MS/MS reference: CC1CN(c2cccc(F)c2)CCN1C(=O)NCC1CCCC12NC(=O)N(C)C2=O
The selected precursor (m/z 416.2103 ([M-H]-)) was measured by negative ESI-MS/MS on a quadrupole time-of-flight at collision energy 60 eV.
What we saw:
Large (over 30%)	124.056 / 136.054
Medium (5 to 30%)	82.029 / 92.052 / 95.031 / 110.041 / 136.059 / 136.062 / 193.112 / 196.107
Small (up to 5%)	148.057 / 222.088
Ion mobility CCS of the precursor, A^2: 203.2
